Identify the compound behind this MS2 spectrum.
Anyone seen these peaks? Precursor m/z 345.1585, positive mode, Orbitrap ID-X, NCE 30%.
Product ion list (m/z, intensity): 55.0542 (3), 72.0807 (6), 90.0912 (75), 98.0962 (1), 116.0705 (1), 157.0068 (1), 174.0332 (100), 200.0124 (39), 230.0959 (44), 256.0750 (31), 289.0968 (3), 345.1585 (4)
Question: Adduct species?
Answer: [M+H]+
Question: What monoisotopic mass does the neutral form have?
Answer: 344.1518
Question: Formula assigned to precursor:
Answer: C14H25N4O4S+
Question: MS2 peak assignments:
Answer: 230.0959 C9H16N3O2S+; 174.0332 C5H8N3O2S+; 90.0912 C4H12NO+
Question: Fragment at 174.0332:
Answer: C5H8N3O2S+
Question: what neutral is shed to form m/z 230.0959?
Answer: C5H9NO2
Question: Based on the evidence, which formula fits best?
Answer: C14H24N4O4S
Question: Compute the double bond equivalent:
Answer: 5
Question: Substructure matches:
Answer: alcohol; sulfonamide; urea; pyridine
Question: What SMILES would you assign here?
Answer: CCC(CO)NC(=O)Nc1ccc(S(=O)(=O)NC(C)(C)C)cn1
